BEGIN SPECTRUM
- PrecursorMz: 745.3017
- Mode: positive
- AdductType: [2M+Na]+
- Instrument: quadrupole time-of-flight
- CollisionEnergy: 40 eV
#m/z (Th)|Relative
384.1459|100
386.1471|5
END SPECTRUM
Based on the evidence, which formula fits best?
C19H24ClN3O2
